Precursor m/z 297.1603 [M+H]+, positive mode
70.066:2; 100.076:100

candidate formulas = C18H20N2O2 (+1.8 ppm), C8H18F2N8O2 (+3.2 ppm), C15H24ClF3 (+3.9 ppm), C13H26FO4P (-7.6 ppm), C11H25FN4S2 (+8.6 ppm); 24 CHNOPSFCl formulas within 10 ppm
formula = C18H20N2O2
smiles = O=C(CN1CCOCC1)Nc1ccccc1-c1ccccc1
name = N-{[1,1'-biphenyl]-2-yl}-2-(morpholin-4-yl)acetamide
instrument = Bruker timsTOF Pro 2
collision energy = 40 eV
ccs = 167.8
